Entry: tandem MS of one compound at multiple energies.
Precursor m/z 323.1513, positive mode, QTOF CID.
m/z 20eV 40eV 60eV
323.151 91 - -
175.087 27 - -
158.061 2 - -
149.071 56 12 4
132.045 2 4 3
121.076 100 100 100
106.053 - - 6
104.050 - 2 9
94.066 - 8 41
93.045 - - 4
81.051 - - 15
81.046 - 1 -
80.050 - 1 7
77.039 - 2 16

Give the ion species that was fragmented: [M+H]+
Identify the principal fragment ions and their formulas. 175.087 C10H11N2O+; 149.071 C8H9N2O+; 121.076 C7H9N2+; 94.066 C6H8N+; 77.039 C6H5+
Which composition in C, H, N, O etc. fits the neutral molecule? C18H18N4O2
Compound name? 4-{[1-(4,5,6,7-tetrahydro-1H-indazole-7-carbonyl)azetidin-3-yl]oxy}benzonitrile
Annotated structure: N#Cc1ccc(OC2CN(C(=O)C3CCCc4cn[nH]c43)C2)cc1
